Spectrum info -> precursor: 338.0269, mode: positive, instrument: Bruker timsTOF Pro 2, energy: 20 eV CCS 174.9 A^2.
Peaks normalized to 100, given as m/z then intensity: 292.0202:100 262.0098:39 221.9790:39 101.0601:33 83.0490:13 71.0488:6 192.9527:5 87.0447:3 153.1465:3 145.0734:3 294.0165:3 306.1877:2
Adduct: [M+H]+
Neutral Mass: 337.0187
Precursor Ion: C12H14ClFNO5S+
Fragments: 292.0202 C11H12ClFNO3S+; 262.0098 C10H10ClFNO2S+; 221.9790 C7H6ClFNO2S+; 192.9527 C6H3ClFO2S+; 101.0601 C5H9O2+; 87.0447 C4H7O2+; 83.0490 C5H7O+; 71.0488 C4H7O+
Neutral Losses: CH2O2 (formic acid (or H2O + CO)) to 292.0202
Formula: C12H13ClFNO5S
Rdbe: 6
Groups: carboxylic acid, sulfonamide, benzene ring, aryl fluoride, aryl chloride
Smiles: O=C(O)C(NS(=O)(=O)c1cccc(Cl)c1F)C1CCOC1
